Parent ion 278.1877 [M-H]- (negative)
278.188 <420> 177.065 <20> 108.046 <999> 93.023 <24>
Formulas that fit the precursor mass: C15H25N3O2 (+1.1 ppm), C8H25N9S (-1.4 ppm), C10H26ClN7 (+4.1 ppm), C14H30ClNO2 (-5.5 ppm), C13H24F3N3 (+9.8 ppm); 8 CHNOPSFCl formulas within 10 ppm. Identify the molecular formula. C15H25N3O2. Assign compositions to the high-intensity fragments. 108.046 C6H6NO-. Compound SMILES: Cc1cc(O)nc(C(=O)NC(CC(C)C)CN(C)C)c1. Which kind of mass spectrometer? Bruker timsTOF Pro 2. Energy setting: stepped 20/40/60 eV. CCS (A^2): 180.1.
